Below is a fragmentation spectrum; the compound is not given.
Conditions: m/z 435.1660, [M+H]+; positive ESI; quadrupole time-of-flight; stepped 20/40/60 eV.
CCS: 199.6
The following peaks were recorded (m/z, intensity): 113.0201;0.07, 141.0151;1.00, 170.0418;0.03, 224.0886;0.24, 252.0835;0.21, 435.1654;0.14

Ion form [M+H]+; neutral M computed as 435.1660 - 1.0073 = 434.1587.
Elemental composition C23H25ClF2N2O2 (+3.4 ppm, RDBE 11), picked from 205 formulas within 10 ppm.
Fragment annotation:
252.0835 C13H12F2NO2+, loss of C10H14ClN
224.0886 C12H12F2NO+, loss of C11H14ClNO
141.0151 C7H3F2O+, loss of C16H23ClN2O
113.0201 C6H3F2+, loss of C17H23ClN2O2
Annotation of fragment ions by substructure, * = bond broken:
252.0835 *C(=O)C1CCN(C(=O)c2ccc(F)cc2F)CC1
224.0886 *C1CCN(C(=O)c2ccc(F)cc2F)CC1
141.0151 *C(=O)c1ccc(F)cc1F
113.0201 *c1ccc(F)cc1F
What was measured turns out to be CCc1ccc(Cl)c(CC)c1NC(=O)C1CCN(C(=O)c2ccc(F)cc2F)CC1, i.e. C23H25ClF2N2O2.
